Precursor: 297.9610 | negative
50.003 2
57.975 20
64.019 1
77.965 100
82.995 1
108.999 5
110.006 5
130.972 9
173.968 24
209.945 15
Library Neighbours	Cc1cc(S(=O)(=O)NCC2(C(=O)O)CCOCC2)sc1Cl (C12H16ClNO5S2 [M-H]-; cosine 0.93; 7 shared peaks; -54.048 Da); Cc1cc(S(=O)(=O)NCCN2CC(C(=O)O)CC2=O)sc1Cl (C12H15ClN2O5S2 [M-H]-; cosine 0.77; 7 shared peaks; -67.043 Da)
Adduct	[M-H]-
Formula	C8H10ClNO5S2
Fragments	209.945 C5H5ClNO2S2-; 173.968 C5H4NO2S2-; 130.972 C5H4ClS-; 77.965 NO2S-; 57.975 CNS-
Smiles	Cc1cc(S(=O)(=O)NCC(O)C(=O)O)sc1Cl
Instrument	Orbitrap ID-X
Collision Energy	NCE 60%
